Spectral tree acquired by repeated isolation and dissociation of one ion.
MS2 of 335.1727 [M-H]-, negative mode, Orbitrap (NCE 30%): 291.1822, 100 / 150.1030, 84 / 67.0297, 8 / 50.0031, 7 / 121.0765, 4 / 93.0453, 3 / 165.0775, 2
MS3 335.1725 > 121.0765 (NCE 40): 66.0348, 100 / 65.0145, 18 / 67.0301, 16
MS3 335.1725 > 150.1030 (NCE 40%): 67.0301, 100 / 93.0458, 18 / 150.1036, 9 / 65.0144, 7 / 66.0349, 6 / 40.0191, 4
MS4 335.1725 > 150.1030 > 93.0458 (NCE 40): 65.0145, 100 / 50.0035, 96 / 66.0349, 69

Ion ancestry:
C16H23N4O4- -(C9H14N2O4)-> C7H9N2-
C16H23N4O4- -(C8H11NO4)-> C8H12N3- -(C3H7N)-> C5H5N2-
formula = C16H24N4O4
smiles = CC1CN(C(=O)N2CCC(n3ccc(C(=O)O)n3)CC2)CC(C)O1
